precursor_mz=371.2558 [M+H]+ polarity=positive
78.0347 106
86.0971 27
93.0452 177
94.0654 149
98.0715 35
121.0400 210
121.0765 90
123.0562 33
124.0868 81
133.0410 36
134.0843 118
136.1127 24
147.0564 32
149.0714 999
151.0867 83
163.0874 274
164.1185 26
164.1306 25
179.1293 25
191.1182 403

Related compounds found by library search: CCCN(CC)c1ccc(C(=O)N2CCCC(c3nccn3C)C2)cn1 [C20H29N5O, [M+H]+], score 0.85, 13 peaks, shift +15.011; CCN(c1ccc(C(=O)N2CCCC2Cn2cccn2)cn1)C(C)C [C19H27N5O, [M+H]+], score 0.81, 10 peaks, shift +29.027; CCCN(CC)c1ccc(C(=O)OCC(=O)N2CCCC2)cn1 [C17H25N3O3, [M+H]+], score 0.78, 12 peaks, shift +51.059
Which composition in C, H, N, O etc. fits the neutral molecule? C20H30N6O
What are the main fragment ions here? 191.1182 C11H15N2O+, 163.0874 C9H11N2O+, 149.0714 C8H9N2O+, 121.0400 C6H5N2O+, 93.0452 C5H5N2+
SMILES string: CCCN(CC)c1ccc(C(=O)N2CCC(c3n[nH]c(CC)n3)CC2)cn1
Which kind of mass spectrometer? Bruker timsTOF Pro 2
Collision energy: 60 eV
Collision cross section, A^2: 207.1
